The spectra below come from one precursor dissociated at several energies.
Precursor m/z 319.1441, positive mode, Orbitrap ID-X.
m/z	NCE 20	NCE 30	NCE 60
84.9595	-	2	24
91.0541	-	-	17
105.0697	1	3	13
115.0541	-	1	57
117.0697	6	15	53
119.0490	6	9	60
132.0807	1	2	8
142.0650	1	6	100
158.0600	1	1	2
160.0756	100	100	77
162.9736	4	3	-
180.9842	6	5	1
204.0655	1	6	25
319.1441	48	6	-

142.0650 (C10H8N+) becomes the base peak at high energy, while 160.0756 (C10H10NO+) holds that role at low energy.
Which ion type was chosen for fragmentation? [M+H]+
Fragment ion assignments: 160.0756 C10H10NO+; 142.0650 C10H8N+; 117.0697 C9H9+; 115.0541 C9H7+; 105.0697 C8H9+; 91.0541 C7H7+
Top-ranked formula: C20H18N2O2
Which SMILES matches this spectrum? Cc1ccc(-c2cc(C(=O)N3CCc4ccccc4C3)no2)cc1
